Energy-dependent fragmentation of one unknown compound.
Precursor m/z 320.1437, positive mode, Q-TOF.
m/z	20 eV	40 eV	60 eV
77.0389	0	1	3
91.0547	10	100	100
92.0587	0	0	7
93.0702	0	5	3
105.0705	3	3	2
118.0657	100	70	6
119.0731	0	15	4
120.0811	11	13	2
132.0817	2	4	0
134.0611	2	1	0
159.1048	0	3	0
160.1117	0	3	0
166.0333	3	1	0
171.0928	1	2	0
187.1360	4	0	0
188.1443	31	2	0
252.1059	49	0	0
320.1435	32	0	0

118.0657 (C8H8N+) rules the low-energy spectrum, and 91.0547 (C7H7+) rules the high-energy one.
State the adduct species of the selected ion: [M+H]+
For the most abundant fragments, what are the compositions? 252.1059 C13H18NO2S+; 120.0811 C8H10N+; 119.0731 C8H9N+; 118.0657 C8H8N+; 91.0547 C7H7+
Molecular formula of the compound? C16H21N3O2S
Structure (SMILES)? CC1(CS(=O)(=O)NCc2ccc(Cn3cccn3)cc2)CC1
What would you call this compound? 1-(1-methylcyclopropyl)-N-({4-[(1H-pyrazol-1-yl)methyl]phenyl}methyl)methanesulfonamide
